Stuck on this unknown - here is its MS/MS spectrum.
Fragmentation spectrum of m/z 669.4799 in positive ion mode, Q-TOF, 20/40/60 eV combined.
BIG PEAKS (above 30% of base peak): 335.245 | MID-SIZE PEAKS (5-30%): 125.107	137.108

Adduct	[2M+H]+
Formula	C18H30N4O2
Smiles	n1c(C)c(CNC(=O)NC2CC(OCC)C23CCC3)c(C)n1CC
